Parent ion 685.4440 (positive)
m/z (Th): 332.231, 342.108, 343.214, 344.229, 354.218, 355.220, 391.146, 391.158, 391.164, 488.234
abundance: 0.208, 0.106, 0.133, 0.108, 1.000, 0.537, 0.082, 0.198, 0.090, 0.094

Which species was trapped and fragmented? [2M+Na]+. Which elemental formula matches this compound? C19H29N3O2. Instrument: Bruker timsTOF Pro 2. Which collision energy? 20 eV. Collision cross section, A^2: 259.3.
